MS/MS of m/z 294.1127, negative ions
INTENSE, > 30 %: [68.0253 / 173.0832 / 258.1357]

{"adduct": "[M+Cl]-", "neutral_mass": "259.1433", "candidate_formulas": "C13H17N5O (0.0 ppm), C13H25NS2 (+1.8 ppm), C10H18FN5O2 (-4.5 ppm), C8H17F4N5 (+5.0 ppm)", "formula": "C13H17N5O", "neutral_losses": "ClH (hydrogen chloride) to 258.1357", "groups": "amide, primary amine, benzene ring", "smiles": "CC(CN)C(=O)Nc1cccc(Cn2cncn2)c1", "instrument": "Orbitrap ID-X, MSn scans merged into one pseudo-MS2", "collision_energy": "stepped or merged NCE 15/20/40/60"}
